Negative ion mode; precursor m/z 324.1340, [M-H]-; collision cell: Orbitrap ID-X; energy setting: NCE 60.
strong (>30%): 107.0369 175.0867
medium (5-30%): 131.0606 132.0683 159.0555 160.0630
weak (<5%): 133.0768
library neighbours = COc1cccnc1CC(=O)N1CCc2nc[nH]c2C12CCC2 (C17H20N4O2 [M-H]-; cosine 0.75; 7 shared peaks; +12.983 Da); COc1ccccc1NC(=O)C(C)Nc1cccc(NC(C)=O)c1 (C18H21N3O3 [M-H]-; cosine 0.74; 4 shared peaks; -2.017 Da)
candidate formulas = C13H19F4N3O2 (-0.2 ppm), C18H22ClF2N (+1.2 ppm), C8H20ClF4N7 (+2.4 ppm), C16H18F3N3O (+3.3 ppm), C18H19N3O3 (-4.2 ppm); 21 CHNOPSFCl formulas within 5 ppm
formula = C18H19N3O3
fragments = 175.0867 C10H11N2O-, 159.0555 C9H7N2O-, 132.0683 C8H8N2-, 131.0606 C8H7N2-, 107.0369 C6H5NO-
smiles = COc1ccc(NC(=O)Nc2ccc3c(c2)CCN3C(C)=O)cc1
name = 1-(1-acetylindolin-5-yl)-3-(4-methoxyphenyl)urea
